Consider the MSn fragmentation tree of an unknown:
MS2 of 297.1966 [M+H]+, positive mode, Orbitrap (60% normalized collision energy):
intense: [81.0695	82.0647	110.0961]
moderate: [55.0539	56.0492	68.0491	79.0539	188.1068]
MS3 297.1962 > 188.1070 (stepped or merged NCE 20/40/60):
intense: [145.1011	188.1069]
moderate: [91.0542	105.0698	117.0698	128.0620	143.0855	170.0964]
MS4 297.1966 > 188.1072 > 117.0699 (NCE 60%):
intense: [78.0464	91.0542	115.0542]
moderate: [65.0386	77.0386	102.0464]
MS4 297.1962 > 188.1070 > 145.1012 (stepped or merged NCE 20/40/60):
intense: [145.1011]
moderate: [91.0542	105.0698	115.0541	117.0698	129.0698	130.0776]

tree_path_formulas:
C19H25N2O+ -(C7H11N)-> C12H14NO+ -(C3H5NO)-> C9H9+
C19H25N2O+ -(C7H11N)-> C12H14NO+ -(CHNO)-> C11H13+
{"formula": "C19H24N2O", "smiles": "N12CCC(CC1)C(N1CC3CCCc4cccc(c43)C1=O)C2", "name": "Palonosetron"}
